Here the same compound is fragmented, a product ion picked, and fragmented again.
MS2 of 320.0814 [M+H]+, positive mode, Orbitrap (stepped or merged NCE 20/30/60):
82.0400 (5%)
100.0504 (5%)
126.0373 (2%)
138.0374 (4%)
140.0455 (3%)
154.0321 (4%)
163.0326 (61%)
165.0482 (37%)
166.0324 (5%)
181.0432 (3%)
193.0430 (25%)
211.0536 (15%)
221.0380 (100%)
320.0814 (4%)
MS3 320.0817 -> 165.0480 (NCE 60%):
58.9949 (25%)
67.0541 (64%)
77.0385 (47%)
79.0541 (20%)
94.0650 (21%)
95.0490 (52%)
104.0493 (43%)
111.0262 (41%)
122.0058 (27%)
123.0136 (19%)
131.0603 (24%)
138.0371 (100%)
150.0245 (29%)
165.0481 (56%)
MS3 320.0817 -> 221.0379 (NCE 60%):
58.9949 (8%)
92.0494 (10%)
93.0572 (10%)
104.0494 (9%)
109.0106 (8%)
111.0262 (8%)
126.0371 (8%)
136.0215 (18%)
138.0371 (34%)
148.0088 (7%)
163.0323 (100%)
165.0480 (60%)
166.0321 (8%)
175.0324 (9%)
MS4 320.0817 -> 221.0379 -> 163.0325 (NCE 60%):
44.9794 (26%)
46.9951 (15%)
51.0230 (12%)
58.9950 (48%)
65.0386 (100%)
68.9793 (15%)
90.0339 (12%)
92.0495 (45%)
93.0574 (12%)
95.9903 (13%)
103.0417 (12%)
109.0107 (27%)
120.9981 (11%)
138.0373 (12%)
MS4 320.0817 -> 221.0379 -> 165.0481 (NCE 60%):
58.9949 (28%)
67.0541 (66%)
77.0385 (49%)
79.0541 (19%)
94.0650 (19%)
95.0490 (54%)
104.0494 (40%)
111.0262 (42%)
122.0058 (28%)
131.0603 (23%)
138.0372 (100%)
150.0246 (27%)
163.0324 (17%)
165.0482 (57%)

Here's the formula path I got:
C13H14N5O3S+ -(C5H5N3O3)-> C8H9N2S+
C13H14N5O3S+ -(C3H5N3O)-> C10H9N2O2S+ -(C2H2O2)-> C8H7N2S+
C13H14N5O3S+ -(C3H5N3O)-> C10H9N2O2S+ -(C2O2)-> C8H9N2S+
1. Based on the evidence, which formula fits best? C13H13N5O3S
2. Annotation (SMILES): n1c(C)noc1NC(=O)Cn1cnc2sc(C)c(C)c2c1=O
